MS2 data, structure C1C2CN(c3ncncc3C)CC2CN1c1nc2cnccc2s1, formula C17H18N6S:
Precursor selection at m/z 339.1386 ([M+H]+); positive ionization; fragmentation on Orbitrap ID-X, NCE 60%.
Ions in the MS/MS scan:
+++ [above 30% of base peak]: [95.0603 [C5H7N2+] / 137.0168 [C6H5N2S+] / 122.0712 [C6H8N3+] / 164.0277 [C7H6N3S+] / 178.0434 [C8H8N3S+] / 339.1384 [C17H19N6S+]]
++ [5-30%]: [202.0435 [C10H8N3S+] / 136.0869 [C7H10N3+] / 160.0870 [C9H10N3+] / 174.1028 [C10H12N3+] / 230.0747 [C12H12N3S+] / 152.0277 [C6H6N3S+]]
